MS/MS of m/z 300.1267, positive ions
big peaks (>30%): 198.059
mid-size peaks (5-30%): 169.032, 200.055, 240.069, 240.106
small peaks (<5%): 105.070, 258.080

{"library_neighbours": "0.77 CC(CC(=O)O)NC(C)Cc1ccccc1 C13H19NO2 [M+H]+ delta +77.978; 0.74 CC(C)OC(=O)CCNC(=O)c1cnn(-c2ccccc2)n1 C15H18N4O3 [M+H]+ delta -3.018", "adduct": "[M+H]+", "candidate_formulas": "C14H21NO4S (+1.0 ppm), C13H19FN3O2P (-1.6 ppm), C11H22FNO5S (-2.8 ppm), C15H14FN5O (+4.0 ppm), C12H20F3NO2S (+9.2 ppm); 30 CHNOPSFCl formulas within 10 ppm", "formula": "C14H21NO4S", "precursor_ion": "C14H22NO4S+", "smiles": "CCc1ccccc1S(=O)(=O)N(CCC(=O)O)C(C)C", "instrument": "Bruker timsTOF Pro 2", "collision_energy": "20 eV", "ccs": "159.3"}
